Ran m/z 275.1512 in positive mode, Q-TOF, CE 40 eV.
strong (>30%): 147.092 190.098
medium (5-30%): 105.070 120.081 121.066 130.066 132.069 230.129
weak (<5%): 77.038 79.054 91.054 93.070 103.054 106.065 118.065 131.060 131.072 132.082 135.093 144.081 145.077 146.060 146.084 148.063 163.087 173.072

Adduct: [M+H]+
Neutral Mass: 274.1430
Precursor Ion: C14H19N4O2+
Fragments: 230.129 C13H16N3O+, 190.098 C10H12N3O+, 105.070 C8H9+
Neutral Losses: CH3NO (formamide (or NH3 + CO)) to 230.129
Diagnostic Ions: 77.038 = phenyl
Formula: C14H18N4O2
Rdbe: 8
Groups: amide, benzene ring
Smiles: CCC(C(N)=O)n1c(=O)ncn1-c1cc(C)ccc1C
